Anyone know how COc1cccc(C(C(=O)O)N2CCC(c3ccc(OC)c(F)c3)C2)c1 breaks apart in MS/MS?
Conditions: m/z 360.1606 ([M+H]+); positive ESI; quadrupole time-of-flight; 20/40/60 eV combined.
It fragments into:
ABUNDANT: 360.162	109.065	165.055 | LESS ABUNDANT: 94.042	194.093	196.114	137.060	148.076	77.039	314.156	179.087 | LOW ABUNDANCE: 139.056	123.045	79.055	133.029	121.065	133.052	107.050	162.048	316.171
CCS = 188.7
